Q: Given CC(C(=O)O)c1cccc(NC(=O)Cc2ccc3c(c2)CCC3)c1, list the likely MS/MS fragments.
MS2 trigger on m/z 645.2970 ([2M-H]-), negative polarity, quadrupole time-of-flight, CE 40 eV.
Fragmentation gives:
high (30-100%): 278.1561 [C19H20NO-] | mid (5-30%): 157.0660 [C11H9O-] 131.0866 [C10H11-] | low (0-5%): 120.0815 [C8H10N-]
CCS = 240.1
